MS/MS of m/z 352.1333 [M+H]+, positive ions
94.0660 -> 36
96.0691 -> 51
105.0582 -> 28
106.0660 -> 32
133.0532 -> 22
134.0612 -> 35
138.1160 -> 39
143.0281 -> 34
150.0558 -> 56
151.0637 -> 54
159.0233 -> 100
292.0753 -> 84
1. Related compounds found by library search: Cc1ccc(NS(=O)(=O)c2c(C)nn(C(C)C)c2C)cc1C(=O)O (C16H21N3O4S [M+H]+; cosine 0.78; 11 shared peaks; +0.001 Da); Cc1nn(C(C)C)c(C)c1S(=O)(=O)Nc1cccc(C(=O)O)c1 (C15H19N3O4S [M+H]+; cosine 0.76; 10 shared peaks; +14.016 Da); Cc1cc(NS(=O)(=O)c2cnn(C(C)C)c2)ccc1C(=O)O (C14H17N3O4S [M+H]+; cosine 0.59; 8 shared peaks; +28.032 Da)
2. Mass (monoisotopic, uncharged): 351.1253
3. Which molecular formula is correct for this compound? C16H21N3O4S
4. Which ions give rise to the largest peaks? 292.0753 C13H14N3O3S+; 151.0637 C8H9NO2+; 150.0558 C8H8NO2+; 138.1160 C8H14N2+; 96.0691 C5H8N2+
5. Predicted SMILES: c1ccc(C(=O)O)c(C)c1NS(=O)(=O)c1c(C)nn(C(C)C)c1C
6. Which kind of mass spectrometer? Bruker timsTOF Pro 2
7. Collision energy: 40 eV
8. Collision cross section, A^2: 175.8
